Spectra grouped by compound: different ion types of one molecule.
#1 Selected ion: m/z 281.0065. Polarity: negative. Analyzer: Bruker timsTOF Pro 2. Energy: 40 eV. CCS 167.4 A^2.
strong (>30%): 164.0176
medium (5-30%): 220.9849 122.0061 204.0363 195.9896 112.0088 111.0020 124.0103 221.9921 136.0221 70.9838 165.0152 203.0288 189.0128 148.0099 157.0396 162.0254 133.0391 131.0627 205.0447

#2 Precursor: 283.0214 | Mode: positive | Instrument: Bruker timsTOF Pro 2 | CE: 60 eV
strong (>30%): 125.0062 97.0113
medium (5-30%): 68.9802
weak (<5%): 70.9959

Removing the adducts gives 282.0138 from 281.0065 as [M-H]-; 282.0141 from 283.0214 as [M+H]+.
What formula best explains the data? C11H10N2O3S2
Propose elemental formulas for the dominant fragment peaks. from the [M-H]- precursor, 221.9921 C9H6N2OS2-; 220.9849 C9H5N2OS2-; 124.0103 C5H4N2S-; 122.0061 C6H4NS-; 111.0020 C4H3N2S-
Identify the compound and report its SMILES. Cc1cscc1C(=O)NCc1nc(C(=O)O)cs1
